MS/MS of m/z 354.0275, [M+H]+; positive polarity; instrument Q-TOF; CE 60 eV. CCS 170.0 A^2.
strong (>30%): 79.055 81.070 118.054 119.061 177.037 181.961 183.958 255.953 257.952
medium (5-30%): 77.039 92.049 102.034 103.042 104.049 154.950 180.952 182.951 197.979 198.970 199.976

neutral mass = 353.0197
formula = C14H16BrN3OS
groups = thioether; benzene ring; aryl bromide
smiles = Brc1ccccc1-c1nnc(SCC2CCCCO2)[nH]1
name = 3-(2-bromophenyl)-5-{[(oxan-2-yl)methyl]sulfanyl}-4H-1,2,4-triazole
